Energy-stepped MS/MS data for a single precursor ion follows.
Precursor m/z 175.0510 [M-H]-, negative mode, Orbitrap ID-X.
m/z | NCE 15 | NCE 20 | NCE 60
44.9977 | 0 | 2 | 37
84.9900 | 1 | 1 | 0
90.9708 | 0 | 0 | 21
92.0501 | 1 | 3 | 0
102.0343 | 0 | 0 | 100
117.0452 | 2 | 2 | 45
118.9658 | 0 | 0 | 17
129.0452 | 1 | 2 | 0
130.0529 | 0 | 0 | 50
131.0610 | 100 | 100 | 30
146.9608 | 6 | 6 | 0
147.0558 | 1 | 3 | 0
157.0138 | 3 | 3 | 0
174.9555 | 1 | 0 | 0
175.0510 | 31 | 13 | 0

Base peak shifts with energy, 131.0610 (C8H7N2-) first, then 102.0343 (C7H4N-) at the top of the ramp.
Fragments: 131.0610 C8H7N2-, 130.0529 C8H6N2-, 117.0452 C7H5N2-, 102.0343 C7H4N-, 44.9977 CHO2-
Formula: C9H8N2O2
Smiles: Cn1cnc2cccc(C(=O)O)c21
